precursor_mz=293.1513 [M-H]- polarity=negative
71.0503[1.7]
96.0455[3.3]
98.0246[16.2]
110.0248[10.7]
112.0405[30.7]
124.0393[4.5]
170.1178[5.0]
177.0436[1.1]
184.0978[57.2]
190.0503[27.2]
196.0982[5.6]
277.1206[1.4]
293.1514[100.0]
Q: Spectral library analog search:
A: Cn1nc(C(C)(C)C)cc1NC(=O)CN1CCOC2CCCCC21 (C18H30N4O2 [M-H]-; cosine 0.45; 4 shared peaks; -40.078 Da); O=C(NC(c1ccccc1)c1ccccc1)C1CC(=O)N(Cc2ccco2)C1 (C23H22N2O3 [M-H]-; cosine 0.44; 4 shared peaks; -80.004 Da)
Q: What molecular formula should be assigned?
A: C15H22N2O4
Q: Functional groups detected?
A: amide; lactam; alcohol; furan
Q: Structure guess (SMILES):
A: CCC(C)(O)CNC(=O)C1CC(=O)N(Cc2ccco2)C1
Q: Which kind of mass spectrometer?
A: Bruker timsTOF Pro 2
Q: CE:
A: 20 eV
Q: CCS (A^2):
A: 174.0
